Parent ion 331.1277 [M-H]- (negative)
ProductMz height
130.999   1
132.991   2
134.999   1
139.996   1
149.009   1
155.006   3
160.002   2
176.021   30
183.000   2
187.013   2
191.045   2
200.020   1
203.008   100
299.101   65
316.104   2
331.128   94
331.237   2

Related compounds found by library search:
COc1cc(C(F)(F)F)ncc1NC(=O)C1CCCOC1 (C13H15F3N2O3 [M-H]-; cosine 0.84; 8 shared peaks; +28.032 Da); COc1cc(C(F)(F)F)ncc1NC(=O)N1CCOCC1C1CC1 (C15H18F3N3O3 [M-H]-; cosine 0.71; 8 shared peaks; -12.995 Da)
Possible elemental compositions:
C15H19F3N2O3 (+0.6 ppm), C20H22ClFO (+2.0 ppm), C10H23ClF2N6S (-3.5 ppm), C23H18F2 (-8.1 ppm); 61 CHNOPSFCl formulas within 10 ppm
From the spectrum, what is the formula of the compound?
C15H19F3N2O3
Major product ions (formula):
299.101 C14H14F3N2O2-; 203.008 C7H2F3N2O2-; 176.021 C6H3F3N2O-
What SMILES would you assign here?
COc1cc(C(F)(F)F)ncc1NC(=O)CCC1CCCOC1
Instrument:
Bruker timsTOF Pro 2
CE:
stepped 20/40/60 eV
CCS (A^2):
176.9
